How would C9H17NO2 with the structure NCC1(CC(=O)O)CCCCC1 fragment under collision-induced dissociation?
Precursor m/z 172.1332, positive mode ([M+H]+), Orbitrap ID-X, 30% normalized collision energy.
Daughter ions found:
55.018 48
67.054 15
91.054 13
93.070 13
95.085 39
109.101 21
110.096 4
119.085 35
126.127 4
136.112 7
137.096 94
154.122 100
155.106 3
172.133 11
